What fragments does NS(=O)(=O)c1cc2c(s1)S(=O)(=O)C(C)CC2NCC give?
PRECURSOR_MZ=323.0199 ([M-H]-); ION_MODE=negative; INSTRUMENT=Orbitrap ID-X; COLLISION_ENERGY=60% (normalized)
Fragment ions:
ABUNDANT: 77.965. LESS ABUNDANT: 63.962, 80.980, 154.033. LOW ABUNDANCE: 95.991.
